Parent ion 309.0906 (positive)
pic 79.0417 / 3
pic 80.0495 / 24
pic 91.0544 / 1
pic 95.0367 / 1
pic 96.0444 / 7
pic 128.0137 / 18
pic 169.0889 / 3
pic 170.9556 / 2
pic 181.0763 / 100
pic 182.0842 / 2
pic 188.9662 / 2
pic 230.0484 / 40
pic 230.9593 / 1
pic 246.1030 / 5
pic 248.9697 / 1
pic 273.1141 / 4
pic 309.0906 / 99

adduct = [M+H]+
candidate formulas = C8H15F3N2O7 (+0.6 ppm), C17H13ClN4 (+1.5 ppm), C7H11ClF2N10 (+2.8 ppm), C9H17ClN6O2S (+3.6 ppm), C11H14F2N2O6 (+4.3 ppm); 34 CHNOPSFCl formulas within 5 ppm
formula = C17H13ClN4
fragments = 230.0484 C12H9ClN3+; 181.0763 C12H9N2+; 80.0495 C5H6N+
name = JIB 04
smiles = Clc1ccc(NN=C(c2ccccc2)c2ccccn2)nc1
instrument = Orbitrap ID-X
collision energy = NCE 20%
